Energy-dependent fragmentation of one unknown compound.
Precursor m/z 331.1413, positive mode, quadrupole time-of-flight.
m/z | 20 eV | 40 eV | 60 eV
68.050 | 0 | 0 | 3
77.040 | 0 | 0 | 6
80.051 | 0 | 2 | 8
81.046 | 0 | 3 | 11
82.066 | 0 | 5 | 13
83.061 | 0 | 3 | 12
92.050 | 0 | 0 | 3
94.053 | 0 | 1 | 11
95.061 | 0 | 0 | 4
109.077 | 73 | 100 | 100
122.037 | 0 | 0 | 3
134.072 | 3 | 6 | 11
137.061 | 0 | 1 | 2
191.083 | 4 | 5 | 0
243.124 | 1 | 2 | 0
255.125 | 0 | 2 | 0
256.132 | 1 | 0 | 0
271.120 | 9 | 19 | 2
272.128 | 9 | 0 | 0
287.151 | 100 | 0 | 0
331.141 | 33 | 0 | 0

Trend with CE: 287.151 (C15H19N4O2+) dominant early, 109.077 (C6H9N2+) dominant late.
Question: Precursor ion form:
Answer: [M+H]+
Question: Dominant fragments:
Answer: 287.151 C15H19N4O2+, 271.120 C14H15N4O2+, 109.077 C6H9N2+, 94.053 C5H6N2+, 83.061 C4H7N2+, 81.046 C4H5N2+
Question: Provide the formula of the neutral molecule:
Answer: C16H18N4O4
Question: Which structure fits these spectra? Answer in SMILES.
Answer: COc1ccc(-c2noc(=O)n2CCc2ccnn2C)cc1OC
